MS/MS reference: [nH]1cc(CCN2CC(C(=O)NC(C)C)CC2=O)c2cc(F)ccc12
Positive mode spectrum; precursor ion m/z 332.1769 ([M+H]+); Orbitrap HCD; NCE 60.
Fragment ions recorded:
Dominant (over 30%): 162.0712 [C10H9FN+]
Intermediate (5 to 30%): 112.0390 [C5H6NO2+], 115.0540 [C9H7+], 135.0603
Minor (up to 5%): 142.0650 [C10H8N+], 161.0634 [C10H8FN+]
